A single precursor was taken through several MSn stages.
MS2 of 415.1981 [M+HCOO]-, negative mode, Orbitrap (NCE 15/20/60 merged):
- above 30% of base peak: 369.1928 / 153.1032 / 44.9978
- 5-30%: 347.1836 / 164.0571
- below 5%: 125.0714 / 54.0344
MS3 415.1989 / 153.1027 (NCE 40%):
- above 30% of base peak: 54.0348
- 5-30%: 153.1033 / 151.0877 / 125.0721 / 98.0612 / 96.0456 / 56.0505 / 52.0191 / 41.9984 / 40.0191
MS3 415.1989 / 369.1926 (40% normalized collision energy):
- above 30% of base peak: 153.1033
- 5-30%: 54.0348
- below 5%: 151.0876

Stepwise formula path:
C21H27N4O5-, minus C13H14N2O4 gives C8H13N2O-
C21H27N4O5-, minus CH2O2 gives C20H25N4O3-
Suggest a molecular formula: C20H26N4O3. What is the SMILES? O=C(NC1CC1)C1CCCN1C(=O)NCc1ccc(N2CCCC2=O)cc1.
